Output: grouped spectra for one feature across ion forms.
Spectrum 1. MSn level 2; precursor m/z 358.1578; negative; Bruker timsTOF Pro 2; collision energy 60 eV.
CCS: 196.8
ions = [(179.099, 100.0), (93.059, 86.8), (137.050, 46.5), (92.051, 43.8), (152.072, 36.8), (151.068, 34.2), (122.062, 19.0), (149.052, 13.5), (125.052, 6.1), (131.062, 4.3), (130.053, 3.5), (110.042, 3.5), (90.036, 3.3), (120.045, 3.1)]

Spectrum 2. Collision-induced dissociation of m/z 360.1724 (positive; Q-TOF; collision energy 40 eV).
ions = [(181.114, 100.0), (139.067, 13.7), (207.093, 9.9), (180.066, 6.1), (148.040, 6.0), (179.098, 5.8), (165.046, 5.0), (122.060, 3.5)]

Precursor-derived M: 359.1651 from 358.1578 as [M-H]-; 359.1651 from 360.1724 as [M+H]+.
What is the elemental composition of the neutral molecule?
C19H22FN3O3
Fragmentation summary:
from the [M+H]+ precursor, 207.093 C11H12FN2O+; 181.114 C10H14FN2+; 180.066 C9H10NO3+; 148.040 C8H6NO2+; 139.067 C7H8FN2+
SMILES:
COC(=O)c1c(C)[nH]c(C(=O)Nc2cc(F)cc(N3CCCC3)c2)c1C
